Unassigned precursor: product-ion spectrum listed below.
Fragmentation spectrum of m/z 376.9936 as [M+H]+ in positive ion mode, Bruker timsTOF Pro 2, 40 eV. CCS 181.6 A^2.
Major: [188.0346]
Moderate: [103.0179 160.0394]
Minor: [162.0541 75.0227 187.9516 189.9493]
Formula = C16H10BrFN2O3
Smiles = CN1C(=O)c2ccc(C(=O)Nc3ccc(Br)cc3F)cc2C1=O
